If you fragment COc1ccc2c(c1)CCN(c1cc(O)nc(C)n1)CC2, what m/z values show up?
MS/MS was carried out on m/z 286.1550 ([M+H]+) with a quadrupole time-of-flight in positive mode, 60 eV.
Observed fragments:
91.055 100
103.055 53
105.071 22
110.048 38
115.055 62
117.069 59
121.066 36
127.055 30
128.062 45
129.070 30
131.052 82
138.067 72
144.058 26
145.064 42
146.070 74
198.092 24
